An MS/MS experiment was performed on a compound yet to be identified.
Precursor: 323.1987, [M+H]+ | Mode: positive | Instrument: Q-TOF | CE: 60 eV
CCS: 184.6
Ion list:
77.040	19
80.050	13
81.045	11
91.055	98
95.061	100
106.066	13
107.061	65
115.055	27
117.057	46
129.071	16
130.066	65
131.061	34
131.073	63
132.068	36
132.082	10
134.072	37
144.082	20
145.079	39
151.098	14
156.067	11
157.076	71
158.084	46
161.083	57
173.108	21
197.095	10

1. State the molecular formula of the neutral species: C18H22N6
2. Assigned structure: Cn1nccc1C1=CC2CCC(C1)N2c1cc(NC2CC2)ncn1
